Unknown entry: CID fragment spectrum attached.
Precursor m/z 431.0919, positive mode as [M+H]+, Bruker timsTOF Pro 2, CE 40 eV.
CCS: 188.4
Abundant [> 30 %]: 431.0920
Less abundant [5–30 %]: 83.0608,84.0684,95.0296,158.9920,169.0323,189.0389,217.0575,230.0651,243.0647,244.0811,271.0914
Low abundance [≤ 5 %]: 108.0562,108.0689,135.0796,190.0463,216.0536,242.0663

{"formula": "C16H14F4N6O2S", "smiles": "O=S(=O)(c1cccc(F)c1)N1CCN(c2ccc3nnc(C(F)(F)F)n3n2)CC1"}
